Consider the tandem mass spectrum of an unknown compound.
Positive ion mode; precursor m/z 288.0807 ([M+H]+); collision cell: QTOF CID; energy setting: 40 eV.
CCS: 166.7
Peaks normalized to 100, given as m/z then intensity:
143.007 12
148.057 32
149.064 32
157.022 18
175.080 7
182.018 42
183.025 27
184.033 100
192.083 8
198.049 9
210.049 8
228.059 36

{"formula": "C13H15ClFNO3", "smiles": "O=C(O)CCN1CCOC(c2ccc(F)c(Cl)c2)C1"}
